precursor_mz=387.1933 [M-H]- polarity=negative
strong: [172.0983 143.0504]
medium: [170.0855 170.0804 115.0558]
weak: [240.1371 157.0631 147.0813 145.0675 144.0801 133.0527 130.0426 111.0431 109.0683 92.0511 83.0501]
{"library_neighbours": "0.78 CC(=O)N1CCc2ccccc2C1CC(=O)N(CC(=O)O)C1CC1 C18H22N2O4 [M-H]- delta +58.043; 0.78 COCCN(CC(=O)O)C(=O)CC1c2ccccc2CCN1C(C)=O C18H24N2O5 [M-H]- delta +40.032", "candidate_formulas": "C21H28N2O5 (+1.9 ppm), C11H26F2N8O5 (+3.0 ppm), C18H29F5O3 (-8.0 ppm), C15H26F2N8S (+9.4 ppm); 78 CHNOPSFCl formulas within 10 ppm", "formula": "C21H28N2O5", "fragments": "172.0983 C8H14NO3-, 143.0504 C10H7O-, 115.0558 C9H7-", "smiles": "COC(C(=O)O)C1CCN(C(=O)CC2c3ccccc3CCN2C(C)=O)CC1", "instrument": "Bruker timsTOF Pro 2", "collision_energy": "60 eV", "ccs": "189.2"}
